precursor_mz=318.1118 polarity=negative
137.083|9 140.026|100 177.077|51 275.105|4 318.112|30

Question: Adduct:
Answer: [M-H]-
Question: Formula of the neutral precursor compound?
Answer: C15H18ClN5O
Question: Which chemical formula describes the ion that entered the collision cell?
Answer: C15H17ClN5O-
Question: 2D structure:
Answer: Cc1ccc(NC(=O)NCc2ccnc(N(C)C)n2)cc1Cl
Question: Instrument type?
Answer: Orbitrap ID-X
Question: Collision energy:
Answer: NCE 15
